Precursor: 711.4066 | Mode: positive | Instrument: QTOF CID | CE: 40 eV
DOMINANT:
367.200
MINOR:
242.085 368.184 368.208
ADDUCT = [2M+Na]+
NEUTRAL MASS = 344.2100
FORMULA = C20H28N2O3
FRAGMENTS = 367.200 C20H28N2NaO3+
SMILES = COC(=O)C(C)(CNC(=O)NC1CC12CCCCC2)c1ccccc1
